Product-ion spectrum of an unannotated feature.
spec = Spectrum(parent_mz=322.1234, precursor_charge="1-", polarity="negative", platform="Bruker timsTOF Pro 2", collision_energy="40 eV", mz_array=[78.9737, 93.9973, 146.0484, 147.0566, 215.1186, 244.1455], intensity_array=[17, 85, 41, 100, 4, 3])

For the [M-H]- case the neutral comes to 322.1234 + 1.0073 = 323.1307 Da.
Mass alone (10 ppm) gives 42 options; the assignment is C15H21N3O3S, error +1.0 ppm, RDBE 7.
Product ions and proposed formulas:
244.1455 C14H18N3O-, loss of CH2O2S
215.1186 C13H15N2O-, loss of C2H5NO2S
147.0566 C8H7N2O-, loss of C7H13NO2S
146.0484 C8H6N2O-, loss of C7H14NO2S
93.9973 CH4NO2S-, loss of C14H16N2O
78.9737 HNO2S-, loss of C15H19N2O
We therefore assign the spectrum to Cc1ccc2oc(N3CCC(CNS(C)(=O)=O)CC3)nc2c1, a compound of formula C15H21N3O3S.
